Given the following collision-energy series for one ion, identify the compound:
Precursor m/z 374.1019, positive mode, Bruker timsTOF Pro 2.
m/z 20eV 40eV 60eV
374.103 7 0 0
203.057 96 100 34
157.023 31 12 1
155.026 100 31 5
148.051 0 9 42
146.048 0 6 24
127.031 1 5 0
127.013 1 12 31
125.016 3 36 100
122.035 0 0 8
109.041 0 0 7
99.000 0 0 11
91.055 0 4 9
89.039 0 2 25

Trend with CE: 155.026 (C8H8ClO+) dominant early, 125.016 (C7H6Cl+) dominant late.
Question: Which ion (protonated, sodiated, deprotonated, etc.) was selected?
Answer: [M+H]+
Question: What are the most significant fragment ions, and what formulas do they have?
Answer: 203.057 C9H7N4O2+, 155.026 C8H8ClO+, 125.016 C7H6Cl+, 99.000 C5H4Cl+, 89.039 C7H5+
Question: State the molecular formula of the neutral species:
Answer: C17H16ClN5O3
Question: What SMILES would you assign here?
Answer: COc1ccc(Cl)cc1CNC(=O)c1cnn(-c2ccc(=O)[nH]n2)c1C
